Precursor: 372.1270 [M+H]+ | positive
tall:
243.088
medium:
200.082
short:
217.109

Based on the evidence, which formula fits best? C18H15F2N5O2
What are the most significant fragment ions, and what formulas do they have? 243.088 C12H11N4O2+; 200.082 C11H10N3O+
Which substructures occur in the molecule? urea; benzene ring; pyridine; aryl fluoride
Write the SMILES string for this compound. O=C(NCCn1nc(-c2cccnc2)ccc1=O)Nc1ccc(F)cc1F
MS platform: Orbitrap ID-X
Collision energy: NCE 20%
